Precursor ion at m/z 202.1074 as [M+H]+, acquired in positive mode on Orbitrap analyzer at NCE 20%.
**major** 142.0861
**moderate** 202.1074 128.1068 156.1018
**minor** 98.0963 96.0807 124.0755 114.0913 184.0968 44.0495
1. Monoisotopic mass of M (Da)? 201.1001
2. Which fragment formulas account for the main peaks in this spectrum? 156.1018 C8H14NO2+; 142.0861 C7H12NO2+; 128.1068 C7H14NO+
3. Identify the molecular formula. C9H15NO4
4. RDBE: 3
5. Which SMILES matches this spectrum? COC1CCCCN(CC(=O)O)C1=O
